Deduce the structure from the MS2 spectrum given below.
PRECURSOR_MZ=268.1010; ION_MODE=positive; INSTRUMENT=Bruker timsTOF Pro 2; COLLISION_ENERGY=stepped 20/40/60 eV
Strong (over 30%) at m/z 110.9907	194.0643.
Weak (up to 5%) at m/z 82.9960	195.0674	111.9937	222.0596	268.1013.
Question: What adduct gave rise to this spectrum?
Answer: [M+H]+
Question: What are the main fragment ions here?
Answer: 194.0643 C10H12NOS+, 110.9907 C5H3OS+, 82.9960 C4H3S+
Question: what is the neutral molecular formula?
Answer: C13H17NO3S
Question: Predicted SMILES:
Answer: CCOC(=O)C1(C)CCCN1C(=O)c1cccs1
